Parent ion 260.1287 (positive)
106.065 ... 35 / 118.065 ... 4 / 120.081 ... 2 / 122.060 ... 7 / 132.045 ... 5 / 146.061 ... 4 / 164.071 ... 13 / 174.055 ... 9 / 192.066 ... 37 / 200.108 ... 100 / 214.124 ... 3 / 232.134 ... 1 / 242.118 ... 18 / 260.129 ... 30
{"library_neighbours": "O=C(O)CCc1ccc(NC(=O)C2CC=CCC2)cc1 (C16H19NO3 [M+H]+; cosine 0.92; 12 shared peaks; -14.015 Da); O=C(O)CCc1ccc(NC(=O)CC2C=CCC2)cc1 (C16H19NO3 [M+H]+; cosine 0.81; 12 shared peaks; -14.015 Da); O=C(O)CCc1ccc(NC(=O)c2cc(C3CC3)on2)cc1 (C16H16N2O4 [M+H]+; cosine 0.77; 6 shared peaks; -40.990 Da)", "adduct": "[M+H]+", "neutral_mass": "259.1208", "candidate_formulas": "C6H19FN5O3P (+1.8 ppm), C15H17NO3 (+2.2 ppm), C9H18N5O2P (+6.2 ppm); 13 CHNOPSFCl formulas within 10 ppm", "formula": "C15H17NO3", "precursor_ion": "C15H18NO3+", "fragments": "242.118 C15H16NO2+, 200.108 C13H14NO+, 192.066 C10H10NO3+, 164.071 C9H10NO2+, 106.065 C7H8N+", "groups": "carboxylic acid; amide; benzene ring", "smiles": "O=C(O)CCc1ccc(NC(=O)C2CC=CC2)cc1", "instrument": "Bruker timsTOF Pro 2", "collision_energy": "20 eV", "ccs": "163.8"}
